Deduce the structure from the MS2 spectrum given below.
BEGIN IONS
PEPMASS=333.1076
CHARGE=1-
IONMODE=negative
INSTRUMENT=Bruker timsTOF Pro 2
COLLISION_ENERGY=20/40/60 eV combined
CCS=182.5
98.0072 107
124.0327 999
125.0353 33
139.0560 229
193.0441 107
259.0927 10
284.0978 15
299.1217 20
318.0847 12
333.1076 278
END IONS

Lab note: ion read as [M-H]-, so M = 333.1076 + 1.0073 = 334.1149 Da.
Against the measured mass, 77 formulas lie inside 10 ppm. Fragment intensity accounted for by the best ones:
C17H19FN2O2S -0.8 ppm, 100%
C8H21F2N6O2PS -1.1 ppm, 100%
C10H19FN8S2 -2.8 ppm, 100%
C10H16F2N8OS +3.9 ppm, 100%
C14H20F2N2O3S -4.2 ppm, 100%
C10H19FN8S2 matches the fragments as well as C17H19FN2O2S; still, the formula is C17H19FN2O2S (-0.8 ppm, RDBE 9).
Breaking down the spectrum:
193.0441 C9H9N2OS-, loss of C8H9FO
139.0560 C8H8FO-, loss of C9H10N2OS
124.0327 C7H5FO-, loss of C10H13N2OS
98.0072 C4H4NS-, loss of C13H14FNO2
Each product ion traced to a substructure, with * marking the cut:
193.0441 *C(=O)NC(c1nc(C)cs1)C1CC1
139.0560 *Cc1ccc(OC)c(F)c1
124.0327 *c1ccc(OC)c(F)c1
98.0072 *c1nc(C)cs1
Note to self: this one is COc1ccc(CC(=O)NC(c2nc(C)cs2)C2CC2)cc1F, C17H19FN2O2S.
